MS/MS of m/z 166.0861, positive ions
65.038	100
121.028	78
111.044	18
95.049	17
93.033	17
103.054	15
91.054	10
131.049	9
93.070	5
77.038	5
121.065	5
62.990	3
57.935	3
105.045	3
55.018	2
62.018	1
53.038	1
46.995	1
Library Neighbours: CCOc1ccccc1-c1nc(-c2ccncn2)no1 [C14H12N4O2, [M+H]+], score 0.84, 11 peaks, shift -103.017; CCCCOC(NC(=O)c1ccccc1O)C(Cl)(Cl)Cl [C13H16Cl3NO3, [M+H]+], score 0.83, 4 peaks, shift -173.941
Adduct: [M+H]+
Neutral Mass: 165.0790
Candidate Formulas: C9H11NO2 (-0.9 ppm), C4H12ClN5 (+4.2 ppm)
Formula: C9H11NO2
Precursor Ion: C9H12NO2+
Fragments: 121.028 C7H5O2+, 103.054 C8H7+, 95.049 C6H7O+, 93.033 C6H5O+, 65.038 C5H5+
Smiles: c1(OCC)ccccc1C(N)=O
Name: 2-ETHOXYBENZAMIDE
Instrument: Orbitrap ID-X
Collision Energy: 60% (normalized)
